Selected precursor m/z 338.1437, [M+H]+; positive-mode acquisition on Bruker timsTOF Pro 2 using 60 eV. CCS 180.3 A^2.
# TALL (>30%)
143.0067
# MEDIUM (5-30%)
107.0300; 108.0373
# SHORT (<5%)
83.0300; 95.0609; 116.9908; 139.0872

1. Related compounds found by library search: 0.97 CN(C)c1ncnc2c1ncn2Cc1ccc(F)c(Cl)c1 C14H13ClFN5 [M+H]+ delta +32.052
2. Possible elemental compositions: C17H21ClFN3O (+2.1 ppm), C14H27NO4S2 (-5.1 ppm), C11H20FN5O6 (-9.9 ppm), C16H29Cl2NS (-9.9 ppm); 48 CHNOPSFCl formulas within 10 ppm
3. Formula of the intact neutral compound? C17H21ClFN3O
4. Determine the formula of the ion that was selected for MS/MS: C17H22ClFN3O+
5. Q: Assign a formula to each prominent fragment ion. 143.0067 C7H5ClF+, 108.0373 C7H5F+, 107.0300 C7H4F+
6. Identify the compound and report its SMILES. OCCn1nccc1C1CCN(Cc2cc(F)ccc2Cl)CC1
